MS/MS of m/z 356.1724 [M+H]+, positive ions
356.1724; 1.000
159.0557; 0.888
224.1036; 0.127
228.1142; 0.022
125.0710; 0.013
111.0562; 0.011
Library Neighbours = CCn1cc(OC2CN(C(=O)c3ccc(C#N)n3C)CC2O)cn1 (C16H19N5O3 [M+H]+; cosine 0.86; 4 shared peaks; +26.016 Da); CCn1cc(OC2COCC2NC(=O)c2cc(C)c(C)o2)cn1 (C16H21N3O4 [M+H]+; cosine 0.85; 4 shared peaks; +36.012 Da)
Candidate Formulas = C18H21N5O3 (+1.9 ppm), C16H26N3O4P (-2.7 ppm), C10H25N7O5S (+3.8 ppm), C18H21F4N3 (-5.7 ppm), C16H31Cl2NO3 (-8.4 ppm); 46 CHNOPSFCl formulas within 10 ppm
Formula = C18H21N5O3
Smiles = CCn1cc(OC2CN(C(=O)c3cnn4ccc(C)cc34)CC2O)cn1
Name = (3R,4R)-4-[(1-ethyl-1H-pyrazol-4-yl)oxy]-1-{5-methylpyrazolo[1,5-a]pyridine-3-carbonyl}pyrrolidin-3-ol
Instrument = Bruker timsTOF Pro 2
Collision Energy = 20 eV
Ccs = 190.2
